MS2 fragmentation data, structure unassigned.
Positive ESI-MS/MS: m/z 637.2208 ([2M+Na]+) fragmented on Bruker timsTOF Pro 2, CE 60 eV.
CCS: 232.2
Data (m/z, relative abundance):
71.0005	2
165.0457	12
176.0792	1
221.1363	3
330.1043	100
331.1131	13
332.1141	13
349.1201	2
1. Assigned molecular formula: C15H18FN3OS
2. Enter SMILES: Cc1nc(CN(C)C(=O)NC(C)c2ccc(F)cc2)cs1
